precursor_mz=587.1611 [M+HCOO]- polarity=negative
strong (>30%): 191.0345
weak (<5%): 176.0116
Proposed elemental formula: C24H30O14
MS2 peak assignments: 191.0345 C10H7O4-
Propose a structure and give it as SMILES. COc1cc2ccc(=O)oc2cc1OC1OC(COC2OC(C)C(O)C(O)C2O)C(O)C(OC(C)=O)C1O
Instrument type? Orbitrap ID-X
CE: NCE 20
